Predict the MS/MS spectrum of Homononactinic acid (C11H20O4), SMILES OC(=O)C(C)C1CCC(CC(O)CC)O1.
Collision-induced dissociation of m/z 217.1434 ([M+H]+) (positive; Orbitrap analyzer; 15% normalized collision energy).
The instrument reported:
tall [over 30%]: 125.0959 [C8H13O+]	181.1226 [C11H17O2+]
medium [5 to 30%]: 43.0177 [C2H3O+]	55.0541 [C4H7+]	81.0696 [C6H9+]	97.1009 [C7H13+]	107.0853 [C8H11+]	125.0595 [C7H9O2+]	135.1167 [C10H15+]	139.1116 [C9H15O+]	143.0703 [C7H11O3+]	163.1119 [C11H15O+]	199.1332 [C11H19O3+]
short [up to 5%]: 83.0490 [C5H7O+]	143.1065 [C8H15O2+]
